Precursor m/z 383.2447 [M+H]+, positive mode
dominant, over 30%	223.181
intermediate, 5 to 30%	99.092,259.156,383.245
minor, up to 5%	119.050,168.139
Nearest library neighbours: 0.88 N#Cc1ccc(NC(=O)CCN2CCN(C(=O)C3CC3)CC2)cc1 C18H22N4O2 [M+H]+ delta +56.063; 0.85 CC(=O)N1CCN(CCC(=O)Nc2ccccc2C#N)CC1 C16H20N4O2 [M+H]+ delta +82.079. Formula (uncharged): C22H30N4O2. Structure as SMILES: Cc1ccccc1-c1nc(CN2CCN(C(=O)CCC3CCCC3)CC2)no1. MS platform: Bruker timsTOF Pro 2. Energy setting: 20 eV. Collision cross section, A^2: 209.7.
